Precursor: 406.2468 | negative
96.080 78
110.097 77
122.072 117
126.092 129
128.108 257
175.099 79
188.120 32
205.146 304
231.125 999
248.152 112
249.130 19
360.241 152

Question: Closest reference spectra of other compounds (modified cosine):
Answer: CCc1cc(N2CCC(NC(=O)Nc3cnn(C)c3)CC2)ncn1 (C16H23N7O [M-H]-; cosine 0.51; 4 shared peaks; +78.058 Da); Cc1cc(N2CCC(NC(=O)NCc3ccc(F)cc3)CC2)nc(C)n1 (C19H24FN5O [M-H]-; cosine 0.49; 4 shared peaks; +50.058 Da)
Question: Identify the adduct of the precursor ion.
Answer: [M+HCOO]-
Question: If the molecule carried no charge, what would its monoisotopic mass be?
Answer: 361.2478
Question: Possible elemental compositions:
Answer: C19H31N5O2 (+2.3 ppm), C18H36ClN3O2 (-2.8 ppm), C19H39NOS2 (+3.6 ppm); 14 CHNOPSFCl formulas within 10 ppm
Question: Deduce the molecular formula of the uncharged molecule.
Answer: C19H31N5O2
Question: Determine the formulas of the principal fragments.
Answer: 360.241 C19H30N5O2-, 248.152 C12H18N5O-, 231.125 C12H15N4O-, 205.146 C11H17N4-, 175.099 C9H11N4-, 128.108 C7H14NO-, 126.092 C7H12NO-, 122.072 C6H8N3-
Question: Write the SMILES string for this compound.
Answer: CCc1cc(N2CCC(NC(=O)N3CCCCC3CCO)CC2)ncn1
Question: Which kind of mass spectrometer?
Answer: Bruker timsTOF Pro 2
Question: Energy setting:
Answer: 40 eV
Question: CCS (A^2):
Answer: 205.9
